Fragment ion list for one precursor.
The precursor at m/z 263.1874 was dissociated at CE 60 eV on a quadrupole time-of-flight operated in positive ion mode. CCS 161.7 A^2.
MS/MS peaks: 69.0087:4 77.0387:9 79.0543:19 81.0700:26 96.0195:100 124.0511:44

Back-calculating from [M+H]+, 263.1874 - 1.0073 yields a neutral mass of 262.1801 Da.
Tolerance 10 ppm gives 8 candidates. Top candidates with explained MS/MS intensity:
C11H23FN4O2 -1.5 ppm, 35%
C14H22N4O +2.9 ppm, 100%
C12H27N2O2P -3.4 ppm, 84%
C13H27ClN2O -4.1 ppm, 71%
C7H19FN10 +8.8 ppm, 23%
The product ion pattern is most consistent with C14H22N4O (mass error +2.9 ppm, RDBE 6).
My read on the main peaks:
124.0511 C5H6N3O+, loss of C9H17N
96.0195 C3H2N3O+, loss of C11H21N
81.0700 C6H9+, loss of C8H14N4O
79.0543 C6H7+, loss of C8H16N4O
77.0387 C6H5+, loss of C8H18N4O
Substructures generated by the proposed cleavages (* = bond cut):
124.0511 *C(=O)c1cnn(CC)n1
96.0195 *C(=O)c1cnn(*)n1
81.0700 *C1(*)CCCCC1
79.0543 *C1(*)CCCCC1
The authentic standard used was 1-(2-ethyl-2H-1,2,3-triazole-4-carbonyl)-1-azaspiro[4.5]decane, C14H22N4O, SMILES C1CCCCC12CCCN2C(=O)c1cnn(CC)n1.
